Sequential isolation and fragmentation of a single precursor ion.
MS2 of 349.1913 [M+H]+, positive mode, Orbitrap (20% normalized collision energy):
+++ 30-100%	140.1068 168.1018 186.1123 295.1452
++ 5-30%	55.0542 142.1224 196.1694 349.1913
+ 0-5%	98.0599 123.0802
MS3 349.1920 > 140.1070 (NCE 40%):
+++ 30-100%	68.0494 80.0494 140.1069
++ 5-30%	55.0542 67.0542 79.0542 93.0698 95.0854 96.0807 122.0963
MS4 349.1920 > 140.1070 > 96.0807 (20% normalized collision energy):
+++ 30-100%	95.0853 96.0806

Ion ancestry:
C19H26FN2O3+ -(C11H12FNO2)-> C8H14NO+ -(C2H4O)-> C6H10N+
Q: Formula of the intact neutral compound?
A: C19H25FN2O3
Q: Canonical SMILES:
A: O=C(Nc1cc(F)ccc1OCC1CC1)N1CCC(C2CCOC2)C1
